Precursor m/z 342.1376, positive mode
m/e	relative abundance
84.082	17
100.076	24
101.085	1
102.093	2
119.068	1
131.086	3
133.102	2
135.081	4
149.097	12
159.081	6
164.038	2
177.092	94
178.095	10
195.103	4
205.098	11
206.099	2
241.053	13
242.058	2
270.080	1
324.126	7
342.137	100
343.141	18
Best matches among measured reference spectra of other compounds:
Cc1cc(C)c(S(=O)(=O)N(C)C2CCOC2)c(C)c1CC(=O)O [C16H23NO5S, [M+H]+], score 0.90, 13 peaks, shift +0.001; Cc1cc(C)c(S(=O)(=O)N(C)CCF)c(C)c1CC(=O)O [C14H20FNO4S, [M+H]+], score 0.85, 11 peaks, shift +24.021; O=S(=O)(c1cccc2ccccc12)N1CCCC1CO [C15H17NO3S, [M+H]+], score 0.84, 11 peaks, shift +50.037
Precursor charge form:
[M+H]+
Anyone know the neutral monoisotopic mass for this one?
341.1297
Formula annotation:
C16H23NO5S
Formula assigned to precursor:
C16H24NO5S+
SMILES:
Cc1cc(C)c(S(=O)(=O)N2CCC(O)C2C)c(C)c1CC(=O)O
Instrument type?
Bruker timsTOF Pro 2
Collision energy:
20 eV
Collision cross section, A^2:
171.5
